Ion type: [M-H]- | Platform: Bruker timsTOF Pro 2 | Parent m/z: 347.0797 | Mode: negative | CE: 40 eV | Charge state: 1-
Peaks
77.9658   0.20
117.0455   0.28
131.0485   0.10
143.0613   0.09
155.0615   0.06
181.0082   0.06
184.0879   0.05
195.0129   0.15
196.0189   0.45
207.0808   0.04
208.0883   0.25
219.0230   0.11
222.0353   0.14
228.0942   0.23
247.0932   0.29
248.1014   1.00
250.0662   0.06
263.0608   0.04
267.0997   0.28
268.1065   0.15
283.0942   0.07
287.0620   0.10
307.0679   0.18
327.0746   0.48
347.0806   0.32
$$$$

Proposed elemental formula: C13H15F3N4O2S. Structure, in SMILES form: N#Cc1cc(S(N)(=O)=O)ccc1NC1CCN(CC(F)(F)F)C1.
